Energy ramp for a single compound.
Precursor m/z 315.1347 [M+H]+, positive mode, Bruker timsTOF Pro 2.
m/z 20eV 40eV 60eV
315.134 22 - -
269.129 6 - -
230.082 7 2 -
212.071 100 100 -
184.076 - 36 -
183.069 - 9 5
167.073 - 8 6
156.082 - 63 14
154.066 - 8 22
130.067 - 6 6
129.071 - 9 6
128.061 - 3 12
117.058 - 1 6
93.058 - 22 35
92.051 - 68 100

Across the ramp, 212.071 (C13H10NO2+) is the base peak at the low end and 92.051 (C6H6N+) at the high end.
fragments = 212.071 C13H10NO2+; 184.076 C12H10NO+; 156.082 C11H10N+; 154.066 C11H8N+; 93.058 C6H7N+; 92.051 C6H6N+
formula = C17H18N2O4
smiles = CCC(NC(=O)c1cccc(OCc2cccnc2)c1)C(=O)O
